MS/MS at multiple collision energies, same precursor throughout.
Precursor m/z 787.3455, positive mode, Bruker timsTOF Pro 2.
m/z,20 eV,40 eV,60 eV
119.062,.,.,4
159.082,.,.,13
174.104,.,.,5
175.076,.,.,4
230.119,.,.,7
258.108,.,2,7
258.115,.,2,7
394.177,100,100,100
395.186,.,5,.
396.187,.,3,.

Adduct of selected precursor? [2M+H]+
Note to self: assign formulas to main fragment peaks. 394.177 C22H24N3O4+; 159.082 C11H11O+
What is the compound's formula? C22H23N3O4
Structure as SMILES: Cc1ccc2c(CN3CCN(c4ccccc4[N+](=O)[O-])CC3)cc(=O)oc2c1C
